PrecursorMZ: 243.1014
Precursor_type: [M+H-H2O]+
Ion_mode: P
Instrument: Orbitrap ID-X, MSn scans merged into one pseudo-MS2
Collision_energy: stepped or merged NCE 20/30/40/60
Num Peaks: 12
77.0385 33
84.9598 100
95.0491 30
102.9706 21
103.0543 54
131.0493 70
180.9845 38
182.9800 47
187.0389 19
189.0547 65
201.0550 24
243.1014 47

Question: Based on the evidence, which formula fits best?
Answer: C15H16O4
Question: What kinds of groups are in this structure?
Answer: ketone, methoxy, benzene ring
Question: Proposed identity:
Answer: Isomeranzin
Question: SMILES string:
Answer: COc1ccc2ccc(=O)oc2c1CC(=O)C(C)C
